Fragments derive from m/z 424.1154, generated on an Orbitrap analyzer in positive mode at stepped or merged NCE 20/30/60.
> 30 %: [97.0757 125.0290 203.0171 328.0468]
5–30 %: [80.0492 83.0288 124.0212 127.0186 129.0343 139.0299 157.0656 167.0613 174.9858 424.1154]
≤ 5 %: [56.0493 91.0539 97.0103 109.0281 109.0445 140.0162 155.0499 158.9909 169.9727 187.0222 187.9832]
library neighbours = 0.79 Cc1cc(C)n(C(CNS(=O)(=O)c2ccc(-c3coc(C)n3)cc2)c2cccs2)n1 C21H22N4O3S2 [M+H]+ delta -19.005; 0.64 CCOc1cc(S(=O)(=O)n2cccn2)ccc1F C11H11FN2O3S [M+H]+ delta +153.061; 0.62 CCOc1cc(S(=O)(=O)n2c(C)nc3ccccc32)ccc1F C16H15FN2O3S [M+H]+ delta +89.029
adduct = [M+H]+
formula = C19H22FN3O3S2
fragments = 328.0468 C14H15FNO3S2+; 203.0171 C8H8FO3S+; 174.9858 C6H4FO3S+; 125.0290 C6H7NS+; 97.0757 C5H9N2+
groups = sulfonamide, benzene ring, thiophene, pyrazole, aryl fluoride
smiles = CCOc1ccc(S(=O)(=O)NCC(c2ccsc2)n2nc(C)cc2C)cc1F
